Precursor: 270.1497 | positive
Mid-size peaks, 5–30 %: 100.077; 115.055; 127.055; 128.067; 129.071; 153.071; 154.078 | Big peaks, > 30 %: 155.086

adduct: [M+H]+
formula: C17H19NO2
fragments: 155.086 C12H11+; 154.078 C12H10+; 153.071 C12H9+; 129.071 C10H9+; 100.077 C5H10NO+
smiles: O=C(O)C1CCCN1CCc1ccc2ccccc2c1
instrument: Bruker timsTOF Pro 2
collision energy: 40 eV
